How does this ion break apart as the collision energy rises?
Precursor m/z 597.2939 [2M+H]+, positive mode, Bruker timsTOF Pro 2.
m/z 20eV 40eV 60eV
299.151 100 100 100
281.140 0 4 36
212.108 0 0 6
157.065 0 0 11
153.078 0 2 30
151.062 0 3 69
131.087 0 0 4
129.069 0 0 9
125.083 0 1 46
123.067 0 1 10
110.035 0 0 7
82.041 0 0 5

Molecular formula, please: C16H18N4O2
Inferred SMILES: O=C(N1CCn2cnnc2C1)C1(O)CCc2ccccc2C1
